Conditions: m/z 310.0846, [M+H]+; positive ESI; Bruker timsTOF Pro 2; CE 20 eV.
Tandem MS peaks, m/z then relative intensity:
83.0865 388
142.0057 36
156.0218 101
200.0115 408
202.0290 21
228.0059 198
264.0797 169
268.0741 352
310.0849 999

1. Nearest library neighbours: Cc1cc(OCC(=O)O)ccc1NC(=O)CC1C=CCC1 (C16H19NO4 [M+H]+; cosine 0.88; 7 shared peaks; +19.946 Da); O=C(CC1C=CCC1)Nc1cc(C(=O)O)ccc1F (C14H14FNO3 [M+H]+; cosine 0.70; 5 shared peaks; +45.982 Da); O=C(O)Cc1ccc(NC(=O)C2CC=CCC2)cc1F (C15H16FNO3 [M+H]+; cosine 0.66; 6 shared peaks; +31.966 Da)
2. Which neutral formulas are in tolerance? C15H16ClNO4 (+1.7 ppm), C17H7N7 (+3.3 ppm), C13H12FN3O5 (+4.0 ppm); 56 CHNOPSFCl formulas within 10 ppm
3. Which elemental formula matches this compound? C15H16ClNO4
4. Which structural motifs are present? carboxylic acid, amide, benzene ring, aryl chloride
5. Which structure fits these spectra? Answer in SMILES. C1=CC(CC(=O)Nc2ccc(OCC(=O)O)c(Cl)c2)CC1
